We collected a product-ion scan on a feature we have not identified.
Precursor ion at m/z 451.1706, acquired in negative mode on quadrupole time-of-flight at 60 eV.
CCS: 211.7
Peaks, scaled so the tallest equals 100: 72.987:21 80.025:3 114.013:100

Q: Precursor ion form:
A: [M-H]-
Q: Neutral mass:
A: 452.1777
Q: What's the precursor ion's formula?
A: C18H27N8O2S2-
Q: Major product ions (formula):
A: 114.013 C3H4N3S-
Q: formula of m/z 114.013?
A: C3H4N3S-
Q: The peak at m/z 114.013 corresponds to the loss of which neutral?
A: C15H23N5O2S
Q: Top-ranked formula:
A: C18H28N8O2S2
Q: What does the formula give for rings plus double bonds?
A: 9
Q: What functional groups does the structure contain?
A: urea
Q: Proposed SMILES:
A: Cc1nnc(NC(=O)NCC2(C)CC(NC(=O)Nc3nnc(C)s3)CC(C)(C)C2)s1
